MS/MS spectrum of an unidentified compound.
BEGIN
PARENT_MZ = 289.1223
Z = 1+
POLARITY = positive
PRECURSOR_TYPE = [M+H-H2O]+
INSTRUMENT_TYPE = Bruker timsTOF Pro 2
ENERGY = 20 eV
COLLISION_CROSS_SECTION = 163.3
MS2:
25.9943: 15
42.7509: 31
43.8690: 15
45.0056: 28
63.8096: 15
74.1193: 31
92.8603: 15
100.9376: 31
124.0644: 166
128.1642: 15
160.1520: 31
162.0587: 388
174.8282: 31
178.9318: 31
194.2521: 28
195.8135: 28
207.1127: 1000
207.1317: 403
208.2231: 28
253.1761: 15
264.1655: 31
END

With [M+H-H2O]+ as the ion type, we get M = 289.1223 + 17.0033 = 306.1256.
The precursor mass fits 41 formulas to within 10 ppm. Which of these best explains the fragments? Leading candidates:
C11H20FN4O3P -0.4 ppm, 82%
C12H22N2O5S +2.1 ppm, 82%
C13H23O6P +7.7 ppm, 82%
Spectrum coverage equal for C12H22N2O5S and C13H23O6P. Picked C12H22N2O5S, +2.1 ppm, RDBE 3.
So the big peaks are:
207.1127 C11H15N2O2+, loss of CH6O2S
162.0587 C6H12NO2S+, loss of C6H9NO2
124.0644 C6H8N2O+, loss of C6H13O3S
Portions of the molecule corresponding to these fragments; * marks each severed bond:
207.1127 *C(=O)CCN(CC)C(=O)C1CCCCN1*
162.0587 *C1CCCCN1S(C)(=O)=O
Correct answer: CCN(CCC(=O)O)C(=O)C1CCCCN1S(C)(=O)=O with formula C12H22N2O5S
